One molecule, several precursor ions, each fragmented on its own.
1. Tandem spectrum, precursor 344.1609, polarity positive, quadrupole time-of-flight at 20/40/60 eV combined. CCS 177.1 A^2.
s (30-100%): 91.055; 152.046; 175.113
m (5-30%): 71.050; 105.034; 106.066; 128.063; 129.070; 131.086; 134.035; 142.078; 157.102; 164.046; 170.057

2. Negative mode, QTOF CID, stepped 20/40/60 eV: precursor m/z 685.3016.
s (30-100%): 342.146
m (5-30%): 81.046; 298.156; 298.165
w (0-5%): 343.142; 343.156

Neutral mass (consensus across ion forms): 343.1536 from 344.1609 as [M+H]+, 343.1544 from 685.3016 as [2M-H]-
Q: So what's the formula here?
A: C18H21N3O4
Q: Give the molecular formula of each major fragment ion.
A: from the [M+H]+ precursor, 175.113 C12H15O+; 170.057 C6H8N3O3+; 152.046 C6H6N3O2+; 129.070 C10H9+; 91.055 C7H7+
Q: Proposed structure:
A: Cn1ncc(C(=O)O)c1C(=O)NCC1(c2ccccc2)CCCCO1
